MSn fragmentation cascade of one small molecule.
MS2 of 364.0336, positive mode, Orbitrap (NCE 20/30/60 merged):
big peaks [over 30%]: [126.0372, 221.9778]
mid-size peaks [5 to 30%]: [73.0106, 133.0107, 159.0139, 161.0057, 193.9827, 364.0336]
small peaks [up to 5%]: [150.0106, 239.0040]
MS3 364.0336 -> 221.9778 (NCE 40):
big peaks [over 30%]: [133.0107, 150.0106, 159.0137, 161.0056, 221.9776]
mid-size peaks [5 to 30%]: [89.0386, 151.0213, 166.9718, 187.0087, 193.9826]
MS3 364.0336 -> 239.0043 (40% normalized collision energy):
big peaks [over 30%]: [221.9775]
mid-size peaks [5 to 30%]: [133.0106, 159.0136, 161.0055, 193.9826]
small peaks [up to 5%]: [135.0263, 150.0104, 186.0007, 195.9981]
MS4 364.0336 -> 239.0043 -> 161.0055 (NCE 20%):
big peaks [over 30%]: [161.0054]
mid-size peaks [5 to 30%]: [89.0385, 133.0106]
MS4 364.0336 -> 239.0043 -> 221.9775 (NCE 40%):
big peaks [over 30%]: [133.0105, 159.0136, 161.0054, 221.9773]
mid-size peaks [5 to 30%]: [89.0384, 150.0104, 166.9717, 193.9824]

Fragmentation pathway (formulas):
C16H15ClN3OS2+ -(C6H10N2S)-> C10H5ClNOS+
C16H15ClN3OS2+ -(C6H7NS)-> C10H8ClN2OS+ -(H3N)-> C10H5ClNOS+
Question: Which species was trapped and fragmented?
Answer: [M+H]+
Question: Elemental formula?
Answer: C16H14ClN3OS2
Question: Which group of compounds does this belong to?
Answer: Thiazoles
Question: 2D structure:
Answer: c1(C)csc(CCNC(=O)c2sc(Cl)nc2-c2ccccc2)n1
Question: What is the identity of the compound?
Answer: 2-chloro-N-[2-(4-methyl-1,3-thiazol-2-yl)ethyl]-4-phenyl-1,3-thiazole-5-carboxamide
